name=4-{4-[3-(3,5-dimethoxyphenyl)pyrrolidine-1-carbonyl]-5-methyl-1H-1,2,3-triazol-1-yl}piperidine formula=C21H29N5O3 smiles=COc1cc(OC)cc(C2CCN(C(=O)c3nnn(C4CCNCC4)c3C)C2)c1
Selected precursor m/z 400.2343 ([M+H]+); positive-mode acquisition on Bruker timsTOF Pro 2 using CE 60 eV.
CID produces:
mz,intensity,formula
191.107,30,C12H15O2+
189.091,26,C12H13O2+
177.091,17,C11H13O2+
176.084,22,C9H10N3O+
174.068,25,C9H8N3O+
161.061,25,C10H9O2+
160.087,22,C9H10N3+
159.081,19,C11H11O+
151.076,25,C9H11O2+
145.065,15,C10H9O+
136.077,100,
124.077,18,
121.066,24,C8H9O+
108.082,65,
93.058,16,
91.055,14,C7H7+
84.082,70,C5H10N+
84.045,26,C4H6NO+
82.066,74,C5H8N+
80.050,14,C5H6N+
